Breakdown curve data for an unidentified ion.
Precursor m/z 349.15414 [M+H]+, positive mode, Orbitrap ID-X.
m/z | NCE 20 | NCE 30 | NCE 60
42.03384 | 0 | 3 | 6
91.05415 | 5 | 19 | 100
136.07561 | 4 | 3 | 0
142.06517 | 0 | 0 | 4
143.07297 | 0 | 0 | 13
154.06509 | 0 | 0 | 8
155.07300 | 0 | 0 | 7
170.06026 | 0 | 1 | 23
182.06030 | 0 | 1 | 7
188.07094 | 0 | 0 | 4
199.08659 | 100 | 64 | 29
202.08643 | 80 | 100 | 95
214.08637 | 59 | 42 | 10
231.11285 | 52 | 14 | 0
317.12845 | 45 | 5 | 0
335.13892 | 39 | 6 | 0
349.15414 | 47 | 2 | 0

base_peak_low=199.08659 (C12H11N2O+); base_peak_high=91.05415 (C7H7+)
Give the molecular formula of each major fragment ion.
335.13892 C20H19N2O3+; 317.12845 C20H17N2O2+; 231.11285 C13H15N2O2+; 214.08637 C13H12NO2+; 202.08643 C12H12NO2+; 199.08659 C12H11N2O+; 170.06026 C11H8NO+; 143.07297 C10H9N+
What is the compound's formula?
C21H20N2O3
Annotation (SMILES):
COC(=O)c1ccc2[nH]c3c(c2c1)CCN(C(=O)Cc1ccccc1)C3
